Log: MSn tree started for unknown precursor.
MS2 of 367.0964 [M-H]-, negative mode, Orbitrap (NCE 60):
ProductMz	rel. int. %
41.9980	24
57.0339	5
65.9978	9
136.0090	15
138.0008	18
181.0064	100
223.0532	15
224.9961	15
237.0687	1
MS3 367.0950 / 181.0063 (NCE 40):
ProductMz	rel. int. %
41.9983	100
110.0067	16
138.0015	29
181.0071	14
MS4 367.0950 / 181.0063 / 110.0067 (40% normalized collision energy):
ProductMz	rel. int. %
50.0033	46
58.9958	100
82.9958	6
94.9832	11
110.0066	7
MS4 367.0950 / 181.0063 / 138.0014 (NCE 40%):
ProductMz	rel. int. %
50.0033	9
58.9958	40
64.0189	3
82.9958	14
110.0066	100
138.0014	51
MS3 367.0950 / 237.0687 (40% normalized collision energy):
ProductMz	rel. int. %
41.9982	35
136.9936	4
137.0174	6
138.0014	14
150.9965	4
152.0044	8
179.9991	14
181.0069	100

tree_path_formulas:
C16H19N2O6S-, minus C9H14O4 gives C7H5N2O2S-, minus CHNO gives C6H4NOS-
C16H19N2O6S-, minus C5H6O4 gives C11H13N2O2S-
1. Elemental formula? C16H20N2O6S
2. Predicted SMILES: Cc1c(C(=O)O)sc2[nH]c(=O)n(C(C)(C)C(=O)OC(C)(C)C)c(=O)c12
